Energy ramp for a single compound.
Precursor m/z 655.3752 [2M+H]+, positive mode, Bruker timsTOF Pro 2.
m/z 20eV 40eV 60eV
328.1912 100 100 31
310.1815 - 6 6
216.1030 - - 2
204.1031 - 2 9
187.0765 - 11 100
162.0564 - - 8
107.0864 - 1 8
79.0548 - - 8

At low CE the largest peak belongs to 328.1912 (C20H26NO3+); by high CE, 187.0765 (C12H11O2+) is largest.
fragments	328.1912 C20H26NO3+, 187.0765 C12H11O2+
formula	C20H25NO3
smiles	CC(C)c1ccc2occ(C(=O)N3CCC(O)C34CCCC4)c2c1
name	1-[5-(propan-2-yl)-1-benzofuran-3-carbonyl]-1-azaspiro[4.4]nonan-4-ol
